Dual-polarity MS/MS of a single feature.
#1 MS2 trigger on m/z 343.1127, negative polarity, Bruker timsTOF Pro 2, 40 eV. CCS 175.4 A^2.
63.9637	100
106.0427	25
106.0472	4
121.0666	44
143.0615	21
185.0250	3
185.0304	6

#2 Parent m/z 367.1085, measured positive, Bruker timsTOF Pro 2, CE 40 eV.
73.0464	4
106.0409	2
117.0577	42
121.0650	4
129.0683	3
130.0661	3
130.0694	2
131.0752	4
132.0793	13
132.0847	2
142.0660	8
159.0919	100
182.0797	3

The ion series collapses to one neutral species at 344.1200 from 343.1127 as [M-H]-; 344.1193 from 367.1085 as [M+Na]+.
FORMULA: C18H20N2O3S
FRAGMENTS: from the [M-H]- precursor, 143.0615 C9H7N2-; 121.0666 C8H9O-; 106.0427 C7H6O-; 63.9637 O2S-
NAME: N-ethyl-N-(1H-indol-5-yl)-1-(3-methoxyphenyl)methanesulfonamide
SMILES: CCN(c1ccc2[nH]ccc2c1)S(=O)(=O)Cc1cccc(OC)c1
